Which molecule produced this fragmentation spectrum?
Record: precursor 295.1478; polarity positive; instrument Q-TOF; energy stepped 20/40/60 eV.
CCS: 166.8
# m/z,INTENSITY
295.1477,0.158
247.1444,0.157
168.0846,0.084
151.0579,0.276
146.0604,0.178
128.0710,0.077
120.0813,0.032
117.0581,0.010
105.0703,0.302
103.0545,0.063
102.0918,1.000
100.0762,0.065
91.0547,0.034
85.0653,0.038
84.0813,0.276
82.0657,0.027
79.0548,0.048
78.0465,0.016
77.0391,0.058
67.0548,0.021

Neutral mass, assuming [M+H]+: 295.1478 - 1.0073 = 294.1405 Da.
There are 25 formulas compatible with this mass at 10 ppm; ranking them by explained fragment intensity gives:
C15H22N2O2S +1.1 ppm, 100%
C8H19FN8OS +6.3 ppm, 95%
C15H19FN2O3 +8.7 ppm, 87%
C10H17F3N6O -3.6 ppm, 69%
C12H23FN2O3S -2.8 ppm, 60%
Scoring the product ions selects C15H22N2O2S (mass error +1.1 ppm, RDBE 6).
Going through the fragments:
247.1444 C14H19N2O2+, loss of methanethiol (CH4S)
168.0846 C9H14NS+, loss of C6H9NO2
151.0579 C9H11S+, loss of C6H12N2O2
146.0604 C9H8NO+, loss of C6H15NOS
105.0703 C8H9+, loss of C7H14N2O2S
102.0918 C5H12NO+, loss of C10H11NOS
84.0813 C5H10N+, loss of C10H13NO2S
These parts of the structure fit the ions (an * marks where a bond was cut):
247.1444 *Cc1cccc(CNC(=O)N2CCCC2CO)c1
168.0846 *NCc1cccc(CSC)c1
151.0579 *Cc1cccc(CSC)c1
146.0604 *Cc1cccc(CNC(*)=O)c1
Hit: (2S)-2-(hydroxymethyl)-N-({3-[(methylsulfanyl)methyl]phenyl}methyl)pyrrolidine-1-carboxamide, C15H22N2O2S, CSCc1cccc(CNC(=O)N2CCCC2CO)c1
